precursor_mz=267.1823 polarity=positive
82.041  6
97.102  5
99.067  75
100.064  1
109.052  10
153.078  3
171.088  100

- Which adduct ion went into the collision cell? [M+H]+
- Formula: C13H22N4O2
- Product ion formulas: 171.088 C6H11N4O2+; 153.078 C6H9N4O+; 109.052 C4H5N4+; 99.067 C3H7N4+; 97.102 C7H13+; 82.041 C3H4N3+
- Structure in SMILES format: CC(OC1CCCCCC1)C(=O)NCc1nnc[nH]1
- Instrument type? Bruker timsTOF Pro 2
- CE: 20 eV
- CCS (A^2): 169.3
